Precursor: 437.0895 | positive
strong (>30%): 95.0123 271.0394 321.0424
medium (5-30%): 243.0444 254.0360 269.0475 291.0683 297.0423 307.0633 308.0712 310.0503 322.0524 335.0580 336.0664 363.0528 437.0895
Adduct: [M+H]+
Neutral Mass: 436.0826
Formula: C23H17ClN2O5
Smiles: COC(=O)COc1cc(-c2cccc(Cl)c2)nc2ccc(NC(=O)c3ccco3)cc12
Name: METHYL 2-{[2-(3-CHLOROPHENYL)-6-(FURAN-2-AMIDO)QUINOLIN-4-YL]OXY}ACETATE
Instrument: Orbitrap ID-X
Collision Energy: 60% (normalized)
